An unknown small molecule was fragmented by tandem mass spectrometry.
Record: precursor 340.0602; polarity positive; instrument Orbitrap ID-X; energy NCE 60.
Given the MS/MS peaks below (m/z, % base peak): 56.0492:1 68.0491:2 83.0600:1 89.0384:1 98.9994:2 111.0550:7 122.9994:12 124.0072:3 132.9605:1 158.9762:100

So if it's [M+H]+, the molecule itself is 340.0602 - 1.0073 = 339.0529 Da.
Got 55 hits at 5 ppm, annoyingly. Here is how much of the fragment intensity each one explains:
C9H15ClF4N3O2P +0.8 ppm, 90%
C8H12Cl2FN9O +1.0 ppm, 100%
C14H15ClN3O3P -3.0 ppm, 100%
C15H15Cl2N3O2 -3.6 ppm, 100%
Result: C15H15Cl2N3O2 (-3.6 ppm, RDBE 9). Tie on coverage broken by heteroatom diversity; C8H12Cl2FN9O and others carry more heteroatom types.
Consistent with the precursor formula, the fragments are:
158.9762 C7H5Cl2+, loss of C8H11N3O2
124.0072 C7H5Cl+, loss of C8H11ClN3O2
122.9994 C7H4Cl+, loss of C8H12ClN3O2
111.0550 C5H7N2O+, loss of C10H9Cl2NO
Matched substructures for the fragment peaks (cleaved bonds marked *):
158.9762 *Cc1ccc(Cl)c(Cl)c1
111.0550 *c1ccnc(OC)n1
Final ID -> CCN(Cc1ccc(Cl)c(Cl)c1)C(=O)c1ccnc(OC)n1 | C15H15Cl2N3O2
